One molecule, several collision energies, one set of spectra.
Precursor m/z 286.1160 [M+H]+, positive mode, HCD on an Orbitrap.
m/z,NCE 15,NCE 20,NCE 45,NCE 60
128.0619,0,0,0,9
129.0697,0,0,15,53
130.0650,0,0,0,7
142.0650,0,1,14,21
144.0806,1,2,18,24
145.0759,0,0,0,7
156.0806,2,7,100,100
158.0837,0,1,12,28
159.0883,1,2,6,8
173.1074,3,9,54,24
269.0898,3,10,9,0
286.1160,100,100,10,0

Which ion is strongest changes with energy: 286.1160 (C13H15F3N3O+) at the low end, 156.0806 (C11H10N+) at the high end.
formula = C13H14F3N3O
smiles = Nc1cc2c(cc1N)C1CC2CN(C(=O)C(F)(F)F)C1
